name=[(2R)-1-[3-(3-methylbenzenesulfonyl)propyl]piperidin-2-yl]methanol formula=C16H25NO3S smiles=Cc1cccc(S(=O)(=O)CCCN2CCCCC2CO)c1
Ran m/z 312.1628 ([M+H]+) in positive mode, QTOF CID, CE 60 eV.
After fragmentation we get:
> 30 %:
91.0545
5–30 %:
84.0810,114.0918,126.1280,139.0217
≤ 5 %:
65.0388,77.0386,96.0811,98.0968,111.0266,128.1071
CCS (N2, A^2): 172.0
